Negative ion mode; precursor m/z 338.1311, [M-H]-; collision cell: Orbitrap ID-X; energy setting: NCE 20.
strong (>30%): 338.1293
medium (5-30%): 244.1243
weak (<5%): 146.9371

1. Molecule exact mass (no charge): 339.1383
2. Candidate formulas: C19H18FN3O2 (+0.2 ppm), C9H16F3N9O2 (+1.4 ppm), C10H21N5O8 (-1.9 ppm), C14H19ClFN7 (+2.7 ppm), C15H27Cl2NO3 (+4.7 ppm); 26 CHNOPSFCl formulas within 5 ppm
3. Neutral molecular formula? C19H18FN3O2
4. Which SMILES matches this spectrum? Fc1ccc(-c2cc(C3CCCN(C(=O)c4ccoc4)C3)[nH]n2)cc1
5. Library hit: 3-[3-(4-FLUOROPHENYL)-1H-PYRAZOL-5-YL]-1-(FURAN-3-CARBONYL)PIPERIDINE
